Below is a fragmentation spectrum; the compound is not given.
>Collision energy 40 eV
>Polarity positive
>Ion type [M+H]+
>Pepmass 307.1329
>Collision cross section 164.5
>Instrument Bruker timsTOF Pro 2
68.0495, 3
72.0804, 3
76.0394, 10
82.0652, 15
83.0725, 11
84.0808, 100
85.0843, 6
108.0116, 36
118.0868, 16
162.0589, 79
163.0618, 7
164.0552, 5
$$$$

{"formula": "C12H22N2O5S", "smiles": "CC(C)N(CC(=O)O)C(=O)C1CCN(S(C)(=O)=O)CC1", "name": "2-[1-(1-methanesulfonylpiperidin-4-yl)-N-(propan-2-yl)formamido]acetic acid"}
